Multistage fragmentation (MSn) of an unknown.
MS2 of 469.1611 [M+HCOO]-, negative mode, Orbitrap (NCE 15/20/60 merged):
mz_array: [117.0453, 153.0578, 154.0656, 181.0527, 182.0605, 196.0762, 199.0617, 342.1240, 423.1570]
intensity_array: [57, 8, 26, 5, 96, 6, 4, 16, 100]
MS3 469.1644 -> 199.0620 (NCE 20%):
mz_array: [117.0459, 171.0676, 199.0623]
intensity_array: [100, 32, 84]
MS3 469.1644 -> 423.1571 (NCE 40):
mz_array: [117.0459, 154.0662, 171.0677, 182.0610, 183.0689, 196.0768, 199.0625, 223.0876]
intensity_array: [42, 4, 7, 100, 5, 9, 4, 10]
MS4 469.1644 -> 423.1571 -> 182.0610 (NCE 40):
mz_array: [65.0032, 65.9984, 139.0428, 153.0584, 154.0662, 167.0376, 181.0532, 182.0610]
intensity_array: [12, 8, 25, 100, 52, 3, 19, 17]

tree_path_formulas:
C25H21N6O4- -(C15H14N2O3)-> C10H7N4O-
C25H21N6O4- -(CH2O2)-> C24H19N6O2-
formula: C24H20N6O2
smiles: Cc1ccc(-c2cc(C(=O)NCc3nncn3-c3ccccc3)c3c(C)noc3n2)cc1
